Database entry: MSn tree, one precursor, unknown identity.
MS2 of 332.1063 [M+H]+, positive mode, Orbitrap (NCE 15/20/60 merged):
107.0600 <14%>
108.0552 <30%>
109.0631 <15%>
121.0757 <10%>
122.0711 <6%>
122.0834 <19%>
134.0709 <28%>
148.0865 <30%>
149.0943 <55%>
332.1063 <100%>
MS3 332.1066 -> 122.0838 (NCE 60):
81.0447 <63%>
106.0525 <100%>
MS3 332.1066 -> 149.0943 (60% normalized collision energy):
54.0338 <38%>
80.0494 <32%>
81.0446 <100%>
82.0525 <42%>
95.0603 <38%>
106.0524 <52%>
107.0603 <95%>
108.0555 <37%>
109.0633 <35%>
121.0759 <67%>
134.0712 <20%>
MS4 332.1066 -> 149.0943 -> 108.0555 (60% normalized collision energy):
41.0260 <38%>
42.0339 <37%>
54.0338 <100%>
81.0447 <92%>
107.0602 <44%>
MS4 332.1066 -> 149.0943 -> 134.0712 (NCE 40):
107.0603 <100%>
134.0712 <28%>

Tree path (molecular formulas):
C16H18N3O3S+ -(C9H8NO3S)-> C7H10N2+
C16H18N3O3S+ -(C8H7O3S)-> C8H11N3+ -(C3H5)-> C5H6N3+
C16H18N3O3S+ -(C8H7O3S)-> C8H11N3+ -(CH3)-> C7H8N3+
1. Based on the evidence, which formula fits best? C16H17N3O3S
2. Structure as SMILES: O=S(=O)(Nc1cnc(CC2CC2)nc1)c1ccc2c(c1)COC2
